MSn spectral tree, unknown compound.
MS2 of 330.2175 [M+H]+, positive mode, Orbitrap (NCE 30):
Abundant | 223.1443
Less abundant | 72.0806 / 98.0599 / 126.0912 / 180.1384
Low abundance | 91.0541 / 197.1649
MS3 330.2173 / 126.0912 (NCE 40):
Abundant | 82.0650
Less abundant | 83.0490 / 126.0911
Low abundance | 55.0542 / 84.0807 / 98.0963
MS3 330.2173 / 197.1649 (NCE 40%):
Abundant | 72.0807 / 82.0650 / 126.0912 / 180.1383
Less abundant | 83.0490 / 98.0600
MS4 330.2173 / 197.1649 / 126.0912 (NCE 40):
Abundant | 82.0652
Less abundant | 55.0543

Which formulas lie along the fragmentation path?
C19H28N3O2+, minus C12H16N2O gives C7H12NO+
C19H28N3O2+, minus C8H7NO gives C11H21N2O+, minus C4H9N gives C7H12NO+
Question: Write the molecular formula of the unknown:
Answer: C19H27N3O2
Question: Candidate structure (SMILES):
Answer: O=C(CC1CCN(C(=O)NCc2ccccc2)CC1)N1CCCC1
